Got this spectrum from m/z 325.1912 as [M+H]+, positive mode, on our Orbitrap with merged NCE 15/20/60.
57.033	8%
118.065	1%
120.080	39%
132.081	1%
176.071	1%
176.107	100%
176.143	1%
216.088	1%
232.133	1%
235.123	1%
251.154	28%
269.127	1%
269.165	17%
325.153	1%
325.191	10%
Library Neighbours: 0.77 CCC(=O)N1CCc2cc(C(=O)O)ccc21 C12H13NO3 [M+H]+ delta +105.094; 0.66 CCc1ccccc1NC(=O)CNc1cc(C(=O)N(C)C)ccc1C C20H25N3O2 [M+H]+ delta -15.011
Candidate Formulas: C12H26ClFN6O (-0.4 ppm), C20H24N2O2 (+0.4 ppm), C10H22F2N8O2 (+1.7 ppm), C17H25FN2O3 (-3.1 ppm); 13 CHNOPSFCl formulas within 5 ppm
Formula: C20H24N2O2
Fragments: 269.165 C17H21N2O+; 251.154 C17H19N2+; 176.107 C11H14NO+; 120.080 C8H10N+; 57.033 C3H5O+
Groups: amide; benzene ring
Smiles: CCC(=O)N(CCN(C(=O)CC)c1ccccc1)c1ccccc1
Name: N-phenyl-N-[2-(propionylanilino)ethyl]propanamide
